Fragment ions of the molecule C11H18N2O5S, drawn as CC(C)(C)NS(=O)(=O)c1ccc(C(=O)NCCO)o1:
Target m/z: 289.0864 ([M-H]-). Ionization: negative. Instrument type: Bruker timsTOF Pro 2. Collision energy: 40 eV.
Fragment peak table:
abundant:
63.9622 [O2S-],81.0221 [C4H3NO-],110.0243 [C5H4NO2-],202.0548 [C8H12NO3S-]
less abundant:
67.0179 [C4H3O-],82.0296 [C4H4NO-],136.0421,168.0531
CCS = 168.2
